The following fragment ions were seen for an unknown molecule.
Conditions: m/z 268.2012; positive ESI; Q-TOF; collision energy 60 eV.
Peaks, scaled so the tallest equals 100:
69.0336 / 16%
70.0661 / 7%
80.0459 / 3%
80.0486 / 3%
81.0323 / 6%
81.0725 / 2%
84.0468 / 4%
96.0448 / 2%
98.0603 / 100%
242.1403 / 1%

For [M+H]+ the neutral molecule weighs 268.2012 - 1.0073 = 267.1939.
Elemental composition C14H25N3O2 (-2.8 ppm, RDBE 4), picked from 7 formulas within 10 ppm.
Fragment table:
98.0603 C5H8NO+, loss of C9H18N2O
81.0323 C5H5O+, loss of C9H21N3O
80.0486 C5H6N+, loss of C9H20N2O2
70.0661 C4H8N+, loss of C10H18N2O2; pyrrolinium (proline/pyrrolidine immonium)
69.0336 C4H5O+, loss of C10H21N3O
Cleavage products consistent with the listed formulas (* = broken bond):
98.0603 *CC1CNC(=O)C1
This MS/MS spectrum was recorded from C(NC(=O)NCC1CCCCCC1)C1CNC(=O)C1, which has the formula C14H25N3O2.
